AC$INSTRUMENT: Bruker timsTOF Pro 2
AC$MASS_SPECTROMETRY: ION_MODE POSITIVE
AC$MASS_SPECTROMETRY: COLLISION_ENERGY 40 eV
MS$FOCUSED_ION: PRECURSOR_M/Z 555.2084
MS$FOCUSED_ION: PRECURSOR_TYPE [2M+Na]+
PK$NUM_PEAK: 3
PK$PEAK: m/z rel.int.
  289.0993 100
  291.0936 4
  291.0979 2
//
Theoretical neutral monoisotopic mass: 266.1089
State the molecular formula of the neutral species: C13H18N2O2S
Unsaturation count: 6
